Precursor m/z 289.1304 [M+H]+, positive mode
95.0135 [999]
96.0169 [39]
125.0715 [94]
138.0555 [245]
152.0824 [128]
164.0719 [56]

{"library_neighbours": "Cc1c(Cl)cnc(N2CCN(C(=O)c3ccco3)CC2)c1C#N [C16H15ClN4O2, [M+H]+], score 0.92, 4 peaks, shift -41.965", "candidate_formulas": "C9H19F3N4OS (-0.2 ppm), C14H16N4O3 (+3.1 ppm), C11H20N4O3S (-8.6 ppm); 28 CHNOPSFCl formulas within 10 ppm", "formula": "C14H16N4O3", "fragments": "164.0719 C9H10NO2+; 152.0824 C7H10N3O+; 138.0555 C7H8NO2+; 125.0715 C6H9N2O+; 95.0135 C5H3O2+", "rdbe": "9", "smiles": "Cn1ccnc(N2CCN(C(=O)c3ccco3)CC2)c1=O", "instrument": "Bruker timsTOF Pro 2", "collision_energy": "40 eV", "ccs": "160.8"}
